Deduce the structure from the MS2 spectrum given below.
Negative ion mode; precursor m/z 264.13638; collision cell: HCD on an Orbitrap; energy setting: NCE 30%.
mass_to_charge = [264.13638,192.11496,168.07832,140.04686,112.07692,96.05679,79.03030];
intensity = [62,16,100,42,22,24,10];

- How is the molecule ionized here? [M-H]-
- How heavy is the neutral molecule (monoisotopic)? 265.1426
- What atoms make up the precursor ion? C13H18N3O3-
- Give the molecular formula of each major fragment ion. 168.07832 C7H10N3O2-, 140.04686 C5H6N3O2-, 96.05679 C4H6N3-
- Annotate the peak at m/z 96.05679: C4H6N3-
- What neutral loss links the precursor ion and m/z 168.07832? C6H8O
- Molecular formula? C13H19N3O3
- Compute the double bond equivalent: 6
- Identify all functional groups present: ester, amide, pyrazole
- Candidate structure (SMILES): CCOC(=O)c1[nH]nc(NC(=O)C(C)C2CC2)c1C
